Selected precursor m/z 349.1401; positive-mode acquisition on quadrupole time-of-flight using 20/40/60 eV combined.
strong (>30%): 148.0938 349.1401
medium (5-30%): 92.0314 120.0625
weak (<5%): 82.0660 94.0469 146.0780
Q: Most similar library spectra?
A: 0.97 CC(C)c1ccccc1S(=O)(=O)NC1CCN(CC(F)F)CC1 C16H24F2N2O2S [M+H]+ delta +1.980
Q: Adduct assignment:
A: [M+H]+
Q: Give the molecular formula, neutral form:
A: C15H22F2N2O3S
Q: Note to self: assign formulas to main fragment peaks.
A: 148.0938 C7H12F2N+; 120.0625 C5H8F2N+; 94.0469 C3H6F2N+; 92.0314 C3H4F2N+
Q: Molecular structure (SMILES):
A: CCOc1cccc(S(=O)(=O)NC2CCN(CC(F)F)CC2)c1
